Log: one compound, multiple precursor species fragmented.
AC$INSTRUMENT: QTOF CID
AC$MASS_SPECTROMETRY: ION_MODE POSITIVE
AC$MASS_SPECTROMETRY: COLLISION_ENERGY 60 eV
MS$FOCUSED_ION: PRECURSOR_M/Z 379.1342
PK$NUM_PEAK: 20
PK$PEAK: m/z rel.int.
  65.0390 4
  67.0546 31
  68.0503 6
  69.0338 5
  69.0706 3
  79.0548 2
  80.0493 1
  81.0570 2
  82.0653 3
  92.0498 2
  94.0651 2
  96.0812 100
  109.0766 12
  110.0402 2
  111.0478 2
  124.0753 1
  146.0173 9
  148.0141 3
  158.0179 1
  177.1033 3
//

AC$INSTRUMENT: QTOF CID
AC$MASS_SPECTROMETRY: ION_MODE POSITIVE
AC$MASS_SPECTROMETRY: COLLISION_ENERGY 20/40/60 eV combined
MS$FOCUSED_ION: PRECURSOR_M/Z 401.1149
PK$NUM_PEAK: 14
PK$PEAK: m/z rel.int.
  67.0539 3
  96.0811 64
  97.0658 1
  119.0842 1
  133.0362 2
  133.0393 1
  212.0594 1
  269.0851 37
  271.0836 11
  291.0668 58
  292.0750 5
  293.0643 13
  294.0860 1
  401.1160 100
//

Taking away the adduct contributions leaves 378.1269 from 379.1342 as [M+H]+, 378.1257 from 401.1149 as [M+Na]+.
FORMULA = C18H20ClFN4O2
FRAGMENTS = from the [M+Na]+ precursor, 291.0668 C13H14ClFN2NaO+, 269.0851 C13H15ClFN2O+, 96.0811 C6H10N+, 67.0539 C5H7+
SMILES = C(NC1(c2noc(C3CC3)n2)CCCC1)C(=O)Nc1ccc(F)cc1Cl
